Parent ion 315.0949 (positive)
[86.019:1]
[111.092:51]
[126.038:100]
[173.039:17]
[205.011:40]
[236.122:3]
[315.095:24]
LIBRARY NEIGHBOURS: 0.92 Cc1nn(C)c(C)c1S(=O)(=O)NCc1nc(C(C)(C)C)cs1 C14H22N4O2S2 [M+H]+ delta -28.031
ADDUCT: [M+H]+
NEUTRAL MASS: 314.0871
FORMULA: C12H18N4O2S2
FRAGMENTS: 205.011 C6H9N2O2S2+, 173.039 C6H9N2O2S+, 126.038 C6H8NS+, 111.092 C6H11N2+
SMILES: c1(S(=O)(=O)NCc2nc(C)c(C)s2)c(C)nn(C)c1C
INSTRUMENT: Bruker timsTOF Pro 2
COLLISION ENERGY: 20 eV
CCS: 171.0
